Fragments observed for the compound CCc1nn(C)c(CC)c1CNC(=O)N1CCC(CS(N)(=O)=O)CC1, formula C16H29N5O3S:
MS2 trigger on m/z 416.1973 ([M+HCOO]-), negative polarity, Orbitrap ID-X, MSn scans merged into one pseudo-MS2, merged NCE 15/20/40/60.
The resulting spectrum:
mass/charge|rel. int.|annotation
44.9977|0.03|
61.9705|0.20|NOS-
63.9624|0.17|O2S-
78.9733|0.54|HNO2S-
79.9810|0.51|H2NO2S-
177.0701|1.00|C6H13N2O2S-
370.1914|0.58|C16H28N5O3S-
